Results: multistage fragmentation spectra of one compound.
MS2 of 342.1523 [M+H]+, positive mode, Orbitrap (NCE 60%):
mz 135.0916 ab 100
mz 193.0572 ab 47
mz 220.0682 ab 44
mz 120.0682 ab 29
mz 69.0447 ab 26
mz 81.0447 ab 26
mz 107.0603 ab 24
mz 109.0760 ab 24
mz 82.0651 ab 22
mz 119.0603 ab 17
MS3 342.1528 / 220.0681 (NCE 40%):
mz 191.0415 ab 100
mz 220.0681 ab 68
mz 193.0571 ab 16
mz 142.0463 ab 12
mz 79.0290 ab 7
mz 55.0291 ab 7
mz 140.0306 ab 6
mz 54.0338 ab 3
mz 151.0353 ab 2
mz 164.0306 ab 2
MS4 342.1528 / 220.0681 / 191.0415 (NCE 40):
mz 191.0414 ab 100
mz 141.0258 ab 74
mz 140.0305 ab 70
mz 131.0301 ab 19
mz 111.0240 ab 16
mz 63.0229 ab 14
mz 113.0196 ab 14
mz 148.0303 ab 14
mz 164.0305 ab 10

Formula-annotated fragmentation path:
C18H18F2N5+, minus C7H10N2 gives C11H8F2N3+, minus CH3N gives C10H5F2N2+
FORMULA	C18H17F2N5
SMILES	Fc1cccc(F)c1-c1ccc(N2CCC(c3ncc[nH]3)CC2)nn1
